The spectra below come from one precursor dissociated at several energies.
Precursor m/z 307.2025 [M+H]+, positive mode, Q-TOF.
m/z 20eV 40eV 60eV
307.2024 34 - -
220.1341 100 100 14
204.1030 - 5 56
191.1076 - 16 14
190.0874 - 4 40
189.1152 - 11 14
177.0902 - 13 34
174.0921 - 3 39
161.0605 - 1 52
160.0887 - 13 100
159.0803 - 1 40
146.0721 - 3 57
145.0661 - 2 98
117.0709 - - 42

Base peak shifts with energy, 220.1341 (C13H18NO2+) first, then 160.0887 (C11H12O+) at the top of the ramp.
{"fragments": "220.1341 C13H18NO2+; 204.1030 C12H14NO2+; 191.1076 C12H15O2+; 190.0874 C11H12NO2+; 189.1152 C12H15NO+; 177.0902 C11H13O2+; 174.0921 C11H12NO+; 161.0605 C10H9O2+", "formula": "C17H26N2O3", "smiles": "CCNC(=O)CCN1CCc2cc(OC)c(OC)cc2CC1", "name": "3-(7,8-dimethoxy-2,3,4,5-tetrahydro-1H-3-benzazepin-3-yl)-N-ethylpropanamide"}
